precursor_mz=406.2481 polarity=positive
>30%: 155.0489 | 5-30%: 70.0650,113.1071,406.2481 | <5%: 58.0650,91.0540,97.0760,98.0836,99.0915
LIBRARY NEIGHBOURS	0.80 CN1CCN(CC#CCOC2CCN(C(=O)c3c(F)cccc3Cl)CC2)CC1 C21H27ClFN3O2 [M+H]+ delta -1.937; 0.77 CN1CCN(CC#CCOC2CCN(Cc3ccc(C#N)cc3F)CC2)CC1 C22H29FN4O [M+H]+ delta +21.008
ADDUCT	[M+H]+
FORMULA	C25H31N3O2
FRAGMENTS	155.0489 C11H7O+, 113.1071 C6H13N2+, 91.0540 C7H7+, 70.0650 C4H8N+
NAME	1-methyl-4-(4-{[1-(naphthalene-1-carbonyl)piperidin-4-yl]oxy}but-2-yn-1-yl)piperazine
SMILES	CN1CCN(CC#CCOC2CCN(C(=O)c3cccc4ccccc34)CC2)CC1
INSTRUMENT	Orbitrap ID-X
COLLISION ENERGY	NCE 45
